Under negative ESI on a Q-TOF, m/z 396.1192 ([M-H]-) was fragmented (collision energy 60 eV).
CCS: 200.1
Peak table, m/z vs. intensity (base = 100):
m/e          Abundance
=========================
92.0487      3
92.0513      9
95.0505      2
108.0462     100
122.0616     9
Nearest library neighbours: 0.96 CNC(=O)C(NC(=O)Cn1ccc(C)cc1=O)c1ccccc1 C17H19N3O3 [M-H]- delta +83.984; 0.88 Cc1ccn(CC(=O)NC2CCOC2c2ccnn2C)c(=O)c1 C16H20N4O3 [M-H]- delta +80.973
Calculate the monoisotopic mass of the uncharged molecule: 397.1260
Molecular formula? C21H20FN3O2S
Precursor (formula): C21H19FN3O2S-
Which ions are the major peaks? 122.0616 C7H8NO-; 92.0487 C6H6N-
Anyone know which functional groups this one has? amide; benzene ring; pyridine; thiazole; aryl fluoride
Structure, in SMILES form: Cc1ccn(CC(=O)NC2CCCc3nc(-c4ccc(F)cc4)sc32)c(=O)c1
